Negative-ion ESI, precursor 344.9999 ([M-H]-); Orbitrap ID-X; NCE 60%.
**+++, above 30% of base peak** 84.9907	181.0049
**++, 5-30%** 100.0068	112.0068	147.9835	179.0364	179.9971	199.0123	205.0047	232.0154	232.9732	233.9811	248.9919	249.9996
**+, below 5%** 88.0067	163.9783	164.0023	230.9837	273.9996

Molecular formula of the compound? C12H6ClF3N4O3
Assigned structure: O=C(O)c1cnn(-c2nc3cc(OC(F)(F)F)c(Cl)cc3[nH]2)c1
